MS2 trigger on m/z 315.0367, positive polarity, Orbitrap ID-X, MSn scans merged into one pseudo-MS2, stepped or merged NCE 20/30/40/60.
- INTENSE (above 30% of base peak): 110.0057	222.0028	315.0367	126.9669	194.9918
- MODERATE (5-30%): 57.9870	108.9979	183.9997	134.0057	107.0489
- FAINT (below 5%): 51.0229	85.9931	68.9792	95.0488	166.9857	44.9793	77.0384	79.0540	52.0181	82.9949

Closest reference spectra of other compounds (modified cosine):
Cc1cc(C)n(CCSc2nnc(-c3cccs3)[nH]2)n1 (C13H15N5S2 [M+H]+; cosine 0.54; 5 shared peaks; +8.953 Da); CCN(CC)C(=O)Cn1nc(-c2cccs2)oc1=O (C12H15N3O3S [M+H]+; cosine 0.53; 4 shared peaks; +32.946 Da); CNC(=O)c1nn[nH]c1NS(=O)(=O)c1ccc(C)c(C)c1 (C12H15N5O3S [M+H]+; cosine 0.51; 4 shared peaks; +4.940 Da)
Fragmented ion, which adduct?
[M+H]+
Neutral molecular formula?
C14H10N4OS2
Which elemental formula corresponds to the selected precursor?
C14H11N4OS2+
Main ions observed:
222.0028 C8H6N4S2+, 107.0489 C7H7O+, 95.0488 C6H7O+, 77.0384 C6H5+
How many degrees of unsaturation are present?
12
Substructures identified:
benzene ring; thiophene
In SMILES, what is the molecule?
c1cccc(OCc2nn3c(-c4cccs4)nnc3s2)c1
